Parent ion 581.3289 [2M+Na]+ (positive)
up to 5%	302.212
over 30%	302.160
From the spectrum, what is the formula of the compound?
C13H21N5O2
Label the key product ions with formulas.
302.160 C13H21N5NaO2+
Instrument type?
Bruker timsTOF Pro 2
CE:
20 eV
Collision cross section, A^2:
235.1
